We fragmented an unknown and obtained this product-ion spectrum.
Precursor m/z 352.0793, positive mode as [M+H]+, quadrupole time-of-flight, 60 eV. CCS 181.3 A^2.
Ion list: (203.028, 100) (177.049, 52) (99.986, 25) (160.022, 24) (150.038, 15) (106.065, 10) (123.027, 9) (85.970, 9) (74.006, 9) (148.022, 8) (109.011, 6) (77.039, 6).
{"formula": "C15H17N3O3S2", "smiles": "CS(=O)(=O)C1(CNC(=O)Nc2cc(-c3ccccc3)ns2)CC1"}
